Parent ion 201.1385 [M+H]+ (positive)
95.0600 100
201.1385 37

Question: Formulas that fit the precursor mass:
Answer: C13H16N2 (-0.6 ppm)
Question: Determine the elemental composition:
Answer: C13H16N2
Question: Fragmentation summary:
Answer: 95.0600 C5H7N2+
Question: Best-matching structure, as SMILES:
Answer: Cc1cccc(C(C)c2cnc[nH]2)c1C
Question: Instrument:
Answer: Orbitrap ID-X
Question: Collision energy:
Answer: NCE 20%
